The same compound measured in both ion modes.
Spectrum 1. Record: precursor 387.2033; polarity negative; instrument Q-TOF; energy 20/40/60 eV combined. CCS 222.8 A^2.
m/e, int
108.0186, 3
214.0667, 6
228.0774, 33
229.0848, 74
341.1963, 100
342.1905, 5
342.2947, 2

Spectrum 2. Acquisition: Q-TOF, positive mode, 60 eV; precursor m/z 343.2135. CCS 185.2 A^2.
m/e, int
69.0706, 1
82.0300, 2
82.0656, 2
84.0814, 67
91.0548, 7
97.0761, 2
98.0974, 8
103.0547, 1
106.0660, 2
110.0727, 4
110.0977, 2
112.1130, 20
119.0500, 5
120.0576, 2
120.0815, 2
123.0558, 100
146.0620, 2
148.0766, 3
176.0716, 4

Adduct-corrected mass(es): 342.2051 from 387.2033 as [M+HCOO]-; 342.2062 from 343.2135 as [M+H]+.
Formula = C19H26N4O2
Fragments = from the [M+H]+ precursor, 123.0558 C6H7N2O+; 112.1130 C7H14N+; 98.0974 C6H12N+; 91.0548 C7H7+; 84.0814 C5H10N+
Smiles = Cc1nn(C)cc1C(=O)Nc1ccc(OCCN2CCC(C)C2)cc1
